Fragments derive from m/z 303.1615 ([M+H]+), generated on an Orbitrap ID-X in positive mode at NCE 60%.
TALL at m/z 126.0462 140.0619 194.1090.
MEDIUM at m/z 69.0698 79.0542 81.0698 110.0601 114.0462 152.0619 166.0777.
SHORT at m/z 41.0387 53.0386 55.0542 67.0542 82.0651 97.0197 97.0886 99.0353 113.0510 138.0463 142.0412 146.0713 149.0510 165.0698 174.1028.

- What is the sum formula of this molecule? C16H19FN4O
- Anyone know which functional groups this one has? aniline nitrogen; pyridine; piperidine; pyrimidine; aryl fluoride
- Give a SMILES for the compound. Cc1cnccc1OCC1CCN(c2ncncc2F)CC1
- Known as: 5-fluoro-4-(4-{[(3-methylpyridin-4-yl)oxy]methyl}piperidin-1-yl)pyrimidine
